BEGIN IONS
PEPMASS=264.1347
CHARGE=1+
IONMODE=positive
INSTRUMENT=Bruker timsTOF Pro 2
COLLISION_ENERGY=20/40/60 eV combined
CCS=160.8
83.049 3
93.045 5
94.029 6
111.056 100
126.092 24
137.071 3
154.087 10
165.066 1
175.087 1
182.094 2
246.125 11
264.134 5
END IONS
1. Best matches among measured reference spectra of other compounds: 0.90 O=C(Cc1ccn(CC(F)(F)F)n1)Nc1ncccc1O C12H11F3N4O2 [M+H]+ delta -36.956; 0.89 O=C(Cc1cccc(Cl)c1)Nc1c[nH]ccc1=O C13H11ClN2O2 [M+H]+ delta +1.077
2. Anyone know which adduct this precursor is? [M+H]+
3. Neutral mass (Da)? 263.1270
4. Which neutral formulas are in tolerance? C13H17N3O3 (+1.6 ppm), C11H22NO4P (-4.6 ppm), C8H17F4N3O2 (+6.6 ppm); 11 CHNOPSFCl formulas within 10 ppm
5. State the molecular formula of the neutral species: C13H17N3O3
6. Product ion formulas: 246.125 C13H16N3O2+; 126.092 C7H12NO+; 111.056 C5H7N2O+
7. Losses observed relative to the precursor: H2O (water) to 246.125
8. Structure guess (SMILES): CC(NC(=O)C1CCC1)C(=O)Nc1ncccc1O
9. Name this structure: 2-(cyclobutylformamido)-N-(3-hydroxypyridin-2-yl)propanamide
